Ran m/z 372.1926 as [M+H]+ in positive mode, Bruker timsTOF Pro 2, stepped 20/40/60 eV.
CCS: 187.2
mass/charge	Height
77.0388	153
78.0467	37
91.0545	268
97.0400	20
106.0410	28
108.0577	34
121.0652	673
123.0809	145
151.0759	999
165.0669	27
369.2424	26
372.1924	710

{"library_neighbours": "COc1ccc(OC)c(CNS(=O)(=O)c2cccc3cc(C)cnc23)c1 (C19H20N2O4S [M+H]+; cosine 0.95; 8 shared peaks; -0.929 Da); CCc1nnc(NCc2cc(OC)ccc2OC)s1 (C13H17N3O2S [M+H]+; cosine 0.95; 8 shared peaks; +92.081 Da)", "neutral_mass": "371.1845", "formula": "C20H25N3O4", "rdbe": "10", "smiles": "CCCn1nc(C(=O)N(Cc2cc(OC)ccc2OC)C2CC2)ccc1=O"}
